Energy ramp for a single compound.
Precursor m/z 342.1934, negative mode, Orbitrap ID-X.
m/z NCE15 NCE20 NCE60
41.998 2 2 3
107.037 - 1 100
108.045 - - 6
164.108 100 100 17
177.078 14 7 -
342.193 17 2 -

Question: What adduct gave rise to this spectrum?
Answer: [M-H]-
Question: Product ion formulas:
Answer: 177.078 C8H9N4O-; 164.108 C10H14NO-
Question: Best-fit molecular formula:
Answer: C18H25N5O2
Question: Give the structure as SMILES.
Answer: Cc1nc2n(n1)CC(NC(=O)Nc1cccc(OCC(C)C)c1)CC2
